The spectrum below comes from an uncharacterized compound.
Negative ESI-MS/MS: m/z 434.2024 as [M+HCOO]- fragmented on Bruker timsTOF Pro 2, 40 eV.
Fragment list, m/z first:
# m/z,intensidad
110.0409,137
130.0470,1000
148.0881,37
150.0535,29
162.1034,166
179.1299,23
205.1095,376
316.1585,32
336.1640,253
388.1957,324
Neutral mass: 389.2039
Formula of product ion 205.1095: C10H13N4O-
Which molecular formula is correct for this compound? C17H26F3N5O2
Structural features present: methoxy; urea; piperidine; trifluoromethyl
Structure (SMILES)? COC1(C(F)(F)F)CCN(C(=O)NC2CCc3nnc(C(C)C)n3C2)CC1
